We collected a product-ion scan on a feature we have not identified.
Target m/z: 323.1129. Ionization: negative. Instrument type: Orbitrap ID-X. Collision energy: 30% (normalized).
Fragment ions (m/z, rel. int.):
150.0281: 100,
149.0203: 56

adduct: [M-H]-
formula: C15H15F3N4O
smiles: c1cc(C(=O)NC2CC2)ccc1Cn1cc(N)c(C(F)(F)F)n1
